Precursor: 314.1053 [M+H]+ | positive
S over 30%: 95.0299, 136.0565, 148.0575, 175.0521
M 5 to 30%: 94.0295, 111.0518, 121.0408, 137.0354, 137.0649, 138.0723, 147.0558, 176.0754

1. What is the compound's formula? C15H12FN5O2
2. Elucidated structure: Cc1c(C(=O)Nc2ncccc2O)nnn1-c1ccc(F)cc1
3. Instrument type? Bruker timsTOF Pro 2
4. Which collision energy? 40 eV
5. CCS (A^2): 173.1
